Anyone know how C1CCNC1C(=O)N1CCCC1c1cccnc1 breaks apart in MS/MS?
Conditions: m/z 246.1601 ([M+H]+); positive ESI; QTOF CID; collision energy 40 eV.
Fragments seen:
large (>30%): m/z 70.065
medium (5-30%): m/z 80.049	130.065	132.081	149.108
small (<5%): m/z 106.067	117.057	118.065
